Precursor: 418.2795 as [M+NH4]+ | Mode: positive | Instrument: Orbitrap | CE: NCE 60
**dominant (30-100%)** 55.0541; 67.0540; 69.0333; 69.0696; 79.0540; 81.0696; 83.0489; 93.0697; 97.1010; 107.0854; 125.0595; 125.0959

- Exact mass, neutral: 400.2461
- What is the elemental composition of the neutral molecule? C21H36O7
- Assign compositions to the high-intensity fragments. 125.0959 C8H13O+, 107.0854 C8H11+, 81.0696 C6H9+
- Ontology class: Organic acids and derivatives > Carboxylic acids and derivatives > Dicarboxylic acids and derivatives
- Biosynthesis-based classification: Polyketides > Polyethers
- Output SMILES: CCC(O)CC1CCC(C(C)C(=O)OC(C)CC2CCC(C(C)C(=O)O)O2)O1
- Compound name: Bonactin
- State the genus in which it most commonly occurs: Streptomyces
